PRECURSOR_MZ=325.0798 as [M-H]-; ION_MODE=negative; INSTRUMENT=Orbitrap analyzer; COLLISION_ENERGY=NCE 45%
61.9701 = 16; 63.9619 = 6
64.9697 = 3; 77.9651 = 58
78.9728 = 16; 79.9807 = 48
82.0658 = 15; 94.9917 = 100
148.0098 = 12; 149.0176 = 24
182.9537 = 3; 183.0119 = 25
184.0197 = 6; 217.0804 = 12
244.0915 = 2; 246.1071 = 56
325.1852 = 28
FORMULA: C13H18N4O2S2
PRECURSOR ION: C13H17N4O2S2-
FRAGMENTS: 246.1071 C13H16N3S-; 149.0176 C7H5N2S-; 94.9917 H3N2O2S-; 82.0658 C5H8N-; 79.9807 H2NO2S-; 78.9728 HNO2S-; 77.9651 NO2S-; 61.9701 NOS-
RDBE: 7
SMILES: NS(=O)(=O)NCC1CCCN(c2nc3ccccc3s2)C1
